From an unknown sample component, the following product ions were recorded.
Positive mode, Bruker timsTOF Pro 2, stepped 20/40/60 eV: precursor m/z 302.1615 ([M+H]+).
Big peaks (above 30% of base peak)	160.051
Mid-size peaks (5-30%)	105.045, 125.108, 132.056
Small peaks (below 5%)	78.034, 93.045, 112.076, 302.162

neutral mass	301.1539
precursor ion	C15H20N5O2+
fragments	160.051 C8H6N3O+; 132.056 C7H6N3+; 125.108 C7H13N2+; 105.045 C6H5N2+; 78.034 C5H4N+
formula	C15H19N5O2
groups	amide; lactam; pyrazole; pyrimidine
smiles	Cc1ccn2ncc(C(=O)N(C)CCN3CCCC3=O)c2n1
